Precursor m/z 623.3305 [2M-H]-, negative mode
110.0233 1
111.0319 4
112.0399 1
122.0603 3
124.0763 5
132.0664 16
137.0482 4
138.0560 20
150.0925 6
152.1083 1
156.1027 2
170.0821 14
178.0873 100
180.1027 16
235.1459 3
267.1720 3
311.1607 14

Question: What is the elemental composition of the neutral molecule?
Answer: C15H24N2O5
Question: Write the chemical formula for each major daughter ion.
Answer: 178.0873 C10H12NO2-; 138.0560 C7H8NO2-; 132.0664 C5H10NO3-
Question: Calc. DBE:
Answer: 5
Question: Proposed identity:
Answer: 2-[1-(1-cyclopentyl-5-oxopyrrolidin-3-yl)-N-(2-methoxyethyl)formamido]acetic acid
Question: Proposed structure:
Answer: COCCN(CC(=O)O)C(=O)C1CC(=O)N(C2CCCC2)C1
Question: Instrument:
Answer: Bruker timsTOF Pro 2
Question: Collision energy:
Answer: 60 eV
Question: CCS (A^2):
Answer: 245.3
